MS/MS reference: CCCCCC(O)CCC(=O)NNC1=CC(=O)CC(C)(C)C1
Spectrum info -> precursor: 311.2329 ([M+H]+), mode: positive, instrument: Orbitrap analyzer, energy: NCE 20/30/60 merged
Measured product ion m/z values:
311.233=68 293.223=100 181.097=10 155.118=79 140.107=7 138.091=18 83.049=36 71.085=7 69.069=18 68.013=25 55.054=17
